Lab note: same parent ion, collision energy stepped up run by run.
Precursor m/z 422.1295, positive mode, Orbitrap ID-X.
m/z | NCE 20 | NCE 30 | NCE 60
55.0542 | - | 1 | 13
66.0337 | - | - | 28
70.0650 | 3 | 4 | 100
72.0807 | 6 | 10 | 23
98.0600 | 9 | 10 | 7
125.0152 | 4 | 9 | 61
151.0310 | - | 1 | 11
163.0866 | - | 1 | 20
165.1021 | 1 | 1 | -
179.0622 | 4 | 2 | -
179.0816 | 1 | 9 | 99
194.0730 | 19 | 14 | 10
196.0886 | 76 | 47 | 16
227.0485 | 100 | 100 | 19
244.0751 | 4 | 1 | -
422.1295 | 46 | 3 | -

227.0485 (C9H11N2O3S+) dominates at low energy and 70.0650 (C4H8N+) at high energy.
1. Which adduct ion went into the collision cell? [M+H]+
2. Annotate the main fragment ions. 227.0485 C9H11N2O3S+; 196.0886 C11H15ClN+; 194.0730 C11H13ClN+; 163.0866 C9H11N2O+; 151.0310 C9H8Cl+; 125.0152 C7H6Cl+; 72.0807 C4H10N+; 70.0650 C4H8N+
3. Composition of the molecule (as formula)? C20H24ClN3O3S
4. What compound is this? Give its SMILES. O=C(c1cc(S(=O)(=O)N2CCCC2Cc2ccccc2Cl)c[nH]1)N1CCCC1
